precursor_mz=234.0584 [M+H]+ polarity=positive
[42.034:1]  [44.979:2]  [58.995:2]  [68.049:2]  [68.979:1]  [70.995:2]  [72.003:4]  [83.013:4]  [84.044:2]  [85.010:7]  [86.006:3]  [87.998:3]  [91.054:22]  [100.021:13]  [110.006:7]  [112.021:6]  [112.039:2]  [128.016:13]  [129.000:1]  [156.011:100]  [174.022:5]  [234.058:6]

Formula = C12H11NO2S
Precursor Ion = C12H12NO2S+
Fragments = 156.011 C6H6NO2S+; 128.016 C5H6NOS+; 110.006 C5H4NS+; 100.021 C4H6NS+; 91.054 C7H7+
Groups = carboxylic acid; benzene ring; thiazole
Smiles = Cc1nc(Cc2ccccc2)sc1C(=O)O
Instrument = Orbitrap ID-X
Collision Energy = NCE 45%
